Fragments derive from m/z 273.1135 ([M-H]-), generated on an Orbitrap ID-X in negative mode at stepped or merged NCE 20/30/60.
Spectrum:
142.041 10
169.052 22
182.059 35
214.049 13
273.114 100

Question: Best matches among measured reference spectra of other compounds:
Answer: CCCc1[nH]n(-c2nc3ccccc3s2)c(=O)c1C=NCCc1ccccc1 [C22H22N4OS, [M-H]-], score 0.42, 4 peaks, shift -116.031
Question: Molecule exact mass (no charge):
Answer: 274.1218
Question: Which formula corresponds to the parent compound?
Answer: C17H14N4
Question: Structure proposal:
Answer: N#Cc1ccc2ncnc(NCCc3ccccc3)c2c1
Question: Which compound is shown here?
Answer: Senexin A
